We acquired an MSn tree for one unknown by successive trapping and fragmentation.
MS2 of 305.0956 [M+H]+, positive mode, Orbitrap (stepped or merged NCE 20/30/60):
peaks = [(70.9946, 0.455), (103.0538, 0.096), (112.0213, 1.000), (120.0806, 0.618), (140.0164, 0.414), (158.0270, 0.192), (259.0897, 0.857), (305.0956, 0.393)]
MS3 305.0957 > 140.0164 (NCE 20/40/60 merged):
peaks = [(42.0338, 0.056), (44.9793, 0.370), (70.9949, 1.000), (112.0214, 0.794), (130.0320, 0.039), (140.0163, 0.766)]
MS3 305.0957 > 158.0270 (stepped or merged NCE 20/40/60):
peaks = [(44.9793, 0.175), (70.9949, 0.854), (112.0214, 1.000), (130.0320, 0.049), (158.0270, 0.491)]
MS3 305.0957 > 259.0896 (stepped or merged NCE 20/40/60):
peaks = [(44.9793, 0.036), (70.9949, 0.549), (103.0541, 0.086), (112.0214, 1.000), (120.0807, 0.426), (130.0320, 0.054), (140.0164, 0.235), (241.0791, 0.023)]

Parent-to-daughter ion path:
C15H17N2O3S+ -(C9H11NO2)-> C6H6NOS+
C15H17N2O3S+ -(CH2O2)-> C14H15N2OS+
FORMULA	C15H16N2O3S
SMILES	Cc1nc(CC(=O)NC(Cc2ccccc2)C(=O)O)cs1
NAME	EiM08-15093
